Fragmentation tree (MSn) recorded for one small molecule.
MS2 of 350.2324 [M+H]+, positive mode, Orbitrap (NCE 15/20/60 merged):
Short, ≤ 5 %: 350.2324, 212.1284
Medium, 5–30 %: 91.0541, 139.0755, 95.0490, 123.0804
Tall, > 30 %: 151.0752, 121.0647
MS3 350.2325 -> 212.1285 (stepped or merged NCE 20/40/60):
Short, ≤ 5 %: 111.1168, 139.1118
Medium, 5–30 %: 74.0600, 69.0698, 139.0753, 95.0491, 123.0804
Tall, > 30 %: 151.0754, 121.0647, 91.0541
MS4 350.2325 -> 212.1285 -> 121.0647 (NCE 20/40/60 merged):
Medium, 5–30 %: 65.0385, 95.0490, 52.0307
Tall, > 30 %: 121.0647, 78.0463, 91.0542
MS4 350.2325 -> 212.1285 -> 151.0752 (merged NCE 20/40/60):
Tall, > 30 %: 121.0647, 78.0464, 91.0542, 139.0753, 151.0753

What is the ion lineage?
C20H32NO4+ -(C9H14O)-> C11H18NO3+ -(C3H9NO2)-> C8H9O+
C20H32NO4+ -(C9H14O)-> C11H18NO3+ -(C2H7NO)-> C9H11O2+
Q: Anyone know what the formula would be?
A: C20H31NO4
Q: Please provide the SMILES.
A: COc1ccc(OC)c(CN(CCO)C(=O)CC2CCCCCC2)c1
